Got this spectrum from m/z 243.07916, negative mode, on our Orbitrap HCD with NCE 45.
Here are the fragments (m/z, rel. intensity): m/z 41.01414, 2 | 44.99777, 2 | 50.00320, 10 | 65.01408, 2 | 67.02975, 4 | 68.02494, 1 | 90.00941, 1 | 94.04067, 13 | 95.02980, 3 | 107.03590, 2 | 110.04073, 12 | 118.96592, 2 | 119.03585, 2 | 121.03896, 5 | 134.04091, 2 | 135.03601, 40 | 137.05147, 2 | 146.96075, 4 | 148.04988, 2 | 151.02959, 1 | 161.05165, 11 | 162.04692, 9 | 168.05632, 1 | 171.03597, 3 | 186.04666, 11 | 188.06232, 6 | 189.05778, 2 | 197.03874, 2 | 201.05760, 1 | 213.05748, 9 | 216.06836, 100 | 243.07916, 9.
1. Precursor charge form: [M-H]-
2. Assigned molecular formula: C11H9FN6
3. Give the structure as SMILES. Nc1ncnc2n[nH]c(Nc3ccc(F)cc3)c12
